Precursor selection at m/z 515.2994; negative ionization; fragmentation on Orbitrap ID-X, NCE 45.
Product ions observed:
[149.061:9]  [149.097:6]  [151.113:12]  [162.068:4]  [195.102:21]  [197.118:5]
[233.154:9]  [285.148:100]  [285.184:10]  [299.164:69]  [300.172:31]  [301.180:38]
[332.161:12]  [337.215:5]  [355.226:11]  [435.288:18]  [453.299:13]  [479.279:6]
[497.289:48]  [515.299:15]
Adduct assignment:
[M-H]-
Chemical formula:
C30H44O7
Which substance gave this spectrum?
Ganoderic acid A
Output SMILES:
CC(CC(=O)CC(C)C1CC(O)C2(C)C3=C(C(=O)CC12C)C1(C)CCC(=O)C(C)(C)C1CC3O)C(=O)O
